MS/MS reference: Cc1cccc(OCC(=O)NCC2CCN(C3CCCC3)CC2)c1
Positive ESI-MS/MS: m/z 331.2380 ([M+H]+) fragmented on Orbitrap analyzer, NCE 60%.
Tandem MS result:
42.034	3	C2H4N+
44.049	2	C2H6N+
56.049	2	C3H6N+
69.069	11	C5H9+
81.069	3	C6H9+
82.065	2	C5H8N+
84.080	3	C5H10N+
96.080	9	C6H10N+
98.096	100	C6H12N+
110.096	4	C7H12N+
119.085	3	C9H11+
121.064	9	C8H9O+
166.159	12	C11H20N+
195.149	3	C11H19N2O+
220.112	2
